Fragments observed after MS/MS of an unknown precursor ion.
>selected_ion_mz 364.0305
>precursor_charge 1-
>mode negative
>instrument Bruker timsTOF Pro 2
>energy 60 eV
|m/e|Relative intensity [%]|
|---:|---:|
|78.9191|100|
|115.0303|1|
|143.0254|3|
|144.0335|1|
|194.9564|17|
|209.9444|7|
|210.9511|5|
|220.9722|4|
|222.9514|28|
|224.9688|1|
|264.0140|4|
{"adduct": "[M-H]-", "formula": "C15H16BrN3O3", "smiles": "CC(=O)N1CCC(C(=O)N2CC(=O)Nc3ccc(Br)cc32)C1"}
